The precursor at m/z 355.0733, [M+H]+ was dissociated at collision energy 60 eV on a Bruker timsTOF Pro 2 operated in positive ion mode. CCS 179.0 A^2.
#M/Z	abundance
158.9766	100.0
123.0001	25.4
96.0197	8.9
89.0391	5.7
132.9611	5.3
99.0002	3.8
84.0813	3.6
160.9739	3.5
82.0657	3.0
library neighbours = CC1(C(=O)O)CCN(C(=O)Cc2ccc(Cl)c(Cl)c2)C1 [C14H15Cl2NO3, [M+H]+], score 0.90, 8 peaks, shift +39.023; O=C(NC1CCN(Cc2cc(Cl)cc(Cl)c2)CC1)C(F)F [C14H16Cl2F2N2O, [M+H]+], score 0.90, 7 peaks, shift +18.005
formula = C15H16Cl2N4O2
fragments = 158.9766 C7H5Cl2+; 123.0001 C7H4Cl+; 96.0197 C3H2N3O+
rdbe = 9
smiles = c1(Cl)ccc(COC2CCN(C(=O)c3c[nH]nn3)CC2)cc1Cl
name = 4-[(3,4-dichlorophenyl)methoxy]-1-(1H-1,2,3-triazole-4-carbonyl)piperidine
